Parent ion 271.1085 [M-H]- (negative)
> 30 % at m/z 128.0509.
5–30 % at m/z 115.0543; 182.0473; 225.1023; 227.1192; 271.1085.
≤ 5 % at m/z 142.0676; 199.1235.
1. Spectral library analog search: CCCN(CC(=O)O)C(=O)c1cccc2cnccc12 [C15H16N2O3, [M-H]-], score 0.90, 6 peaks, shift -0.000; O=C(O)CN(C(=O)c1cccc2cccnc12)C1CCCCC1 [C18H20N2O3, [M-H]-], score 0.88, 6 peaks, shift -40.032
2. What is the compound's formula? C15H16N2O3
3. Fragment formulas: 227.1192 C14H15N2O-; 225.1023 C14H13N2O-; 182.0473 C11H6N2O-; 128.0509 C9H6N-
4. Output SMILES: c1cc(C(=O)N(CCC)CC(=O)O)c2cnccc2c1
5. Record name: 2-[1-(isoquinolin-8-yl)-N-propylformamido]acetic acid
6. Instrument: Bruker timsTOF Pro 2
7. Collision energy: stepped 20/40/60 eV
8. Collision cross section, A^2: 167.1
